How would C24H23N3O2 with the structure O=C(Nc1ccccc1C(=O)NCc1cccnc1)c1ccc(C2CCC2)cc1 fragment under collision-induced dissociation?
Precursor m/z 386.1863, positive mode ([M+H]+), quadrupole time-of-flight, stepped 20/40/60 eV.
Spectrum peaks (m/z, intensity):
386.187 ... 3 "C24H24N3O2+"; 278.118 ... 67 "C18H16NO2+"; 250.087 ... 33 "C16H12NO2+"; 159.081 ... 57 "C11H11O+"; 146.024 ... 13 "C8H4NO2+"; 131.050 ... 100 "C9H7O+"
109.077 ... 47 "C6H9N2+"; 103.055 ... 19 "C8H7+"; 80.050 ... 4 "C5H6N+"; 77.039 ... 4 "C6H5+"
Ion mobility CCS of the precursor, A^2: 191.4
